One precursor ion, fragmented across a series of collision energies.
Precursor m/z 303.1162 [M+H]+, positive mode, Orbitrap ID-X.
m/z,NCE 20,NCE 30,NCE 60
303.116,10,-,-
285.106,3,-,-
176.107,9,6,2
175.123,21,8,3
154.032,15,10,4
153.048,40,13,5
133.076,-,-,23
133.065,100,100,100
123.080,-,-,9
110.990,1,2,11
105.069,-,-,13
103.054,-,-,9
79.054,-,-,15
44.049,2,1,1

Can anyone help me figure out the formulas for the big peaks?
175.123 C11H15N2+; 154.032 C7H8NOS+; 153.048 C7H9N2S+; 133.076 C8H9N2+; 133.065 C9H9O+; 110.990 C5H3OS+; 105.069 C8H9+; 79.054 C6H7+
Assigned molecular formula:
C16H18N2O2S
Please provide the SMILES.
c1cc(C(=O)NCCNC(=O)c2cccs2)ccc1CC
